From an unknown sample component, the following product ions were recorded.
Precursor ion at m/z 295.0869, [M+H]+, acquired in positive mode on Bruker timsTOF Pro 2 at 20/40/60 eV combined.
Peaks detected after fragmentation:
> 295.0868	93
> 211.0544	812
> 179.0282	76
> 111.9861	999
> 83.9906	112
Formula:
C12H14N4O3S
Enter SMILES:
COC1CC(c2nc(C)no2)N(C(=O)c2cscn2)C1
